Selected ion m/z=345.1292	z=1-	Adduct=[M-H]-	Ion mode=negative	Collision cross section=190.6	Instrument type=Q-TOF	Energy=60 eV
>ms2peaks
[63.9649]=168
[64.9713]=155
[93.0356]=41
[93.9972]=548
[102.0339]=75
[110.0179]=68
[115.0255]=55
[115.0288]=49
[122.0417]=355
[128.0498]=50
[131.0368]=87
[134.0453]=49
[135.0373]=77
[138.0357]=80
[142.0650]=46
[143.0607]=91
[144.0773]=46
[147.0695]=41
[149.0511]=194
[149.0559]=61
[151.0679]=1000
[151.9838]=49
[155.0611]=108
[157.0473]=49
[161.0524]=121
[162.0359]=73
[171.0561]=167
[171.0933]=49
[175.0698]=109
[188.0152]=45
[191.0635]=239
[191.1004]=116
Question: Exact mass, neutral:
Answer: 346.1363
Question: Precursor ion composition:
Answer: C15H22FN2O4S-
Question: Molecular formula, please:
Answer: C15H23FN2O4S
Question: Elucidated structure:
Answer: CNS(=O)(=O)c1ccc(N2CC(COC)OC(C)(C)C2)c(F)c1
Question: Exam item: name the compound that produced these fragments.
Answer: 3-fluoro-4-[6-(methoxymethyl)-2,2-dimethylmorpholin-4-yl]-N-methylbenzene-1-sulfonamide
